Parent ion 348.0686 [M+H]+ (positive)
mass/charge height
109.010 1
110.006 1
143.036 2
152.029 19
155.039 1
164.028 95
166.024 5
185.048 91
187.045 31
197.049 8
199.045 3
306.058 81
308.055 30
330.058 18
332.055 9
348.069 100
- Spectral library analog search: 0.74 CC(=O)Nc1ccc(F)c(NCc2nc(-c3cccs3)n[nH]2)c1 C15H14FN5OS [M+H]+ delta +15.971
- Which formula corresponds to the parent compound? C15H14ClN5OS
- Which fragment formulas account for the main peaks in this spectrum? 306.058 C13H13ClN5S+, 185.048 C8H10ClN2O+, 164.028 C7H6N3S+
- SMILES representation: CC(=O)Nc1ccc(Cl)c(NCc2nc(-c3cccs3)n[nH]2)c1
- Which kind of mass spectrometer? Bruker timsTOF Pro 2
- CE: 20 eV
- CCS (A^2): 174.4
